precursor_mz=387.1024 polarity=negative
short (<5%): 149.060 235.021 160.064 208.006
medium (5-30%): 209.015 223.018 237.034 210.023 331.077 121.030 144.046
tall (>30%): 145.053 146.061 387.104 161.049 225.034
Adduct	[M-H]-
Neutral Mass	388.1093
Formula	C19H20N2O5S
Groups	lactam, sulfonamide, benzene ring
Smiles	O=S(=O)(NCCc1ccc2c(c1)OCCO2)c1ccc2c(c1)CCC(=O)N2
Instrument	Bruker timsTOF Pro 2
Collision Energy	40 eV
Ccs	179.2
